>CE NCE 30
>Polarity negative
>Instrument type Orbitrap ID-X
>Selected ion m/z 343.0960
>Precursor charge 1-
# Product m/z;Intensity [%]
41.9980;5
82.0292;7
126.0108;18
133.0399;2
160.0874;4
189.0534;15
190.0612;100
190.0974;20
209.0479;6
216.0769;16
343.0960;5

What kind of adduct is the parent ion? [M-H]-
Formula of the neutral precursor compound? C17H17ClN4O2
Fragmentation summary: 216.0769 C11H10N3O2-, 209.0479 C10H10ClN2O-, 82.0292 C4H4NO-
Diagnostic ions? 41.9980 = cyanate
Which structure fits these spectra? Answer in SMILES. N1(CC(=O)NCc2cccnc2)CCN(c2cccc(Cl)c2)C1=O
